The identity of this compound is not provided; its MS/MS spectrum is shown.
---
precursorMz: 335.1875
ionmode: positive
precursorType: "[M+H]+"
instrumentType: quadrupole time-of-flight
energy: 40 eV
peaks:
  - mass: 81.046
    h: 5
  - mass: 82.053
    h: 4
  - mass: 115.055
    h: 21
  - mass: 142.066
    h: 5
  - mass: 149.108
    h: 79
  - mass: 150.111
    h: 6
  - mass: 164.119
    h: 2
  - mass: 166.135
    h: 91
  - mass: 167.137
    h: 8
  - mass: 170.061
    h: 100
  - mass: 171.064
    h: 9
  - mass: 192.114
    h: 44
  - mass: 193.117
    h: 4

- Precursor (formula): C20H23N4O+
- Fragment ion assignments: 192.114 C10H14N3O+; 170.061 C11H8NO+; 166.135 C9H16N3+; 149.108 C9H13N2+; 142.066 C10H8N+; 82.053 C4H6N2+; 81.046 C4H5N2+
- Assignment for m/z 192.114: C10H14N3O+
- Proposed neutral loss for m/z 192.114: C10H9N
- Formula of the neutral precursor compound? C20H22N4O
- Report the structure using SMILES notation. O=C(c1ccc(-c2ccccc2)[nH]1)N1CCC(Cc2ncc[nH]2)CC1
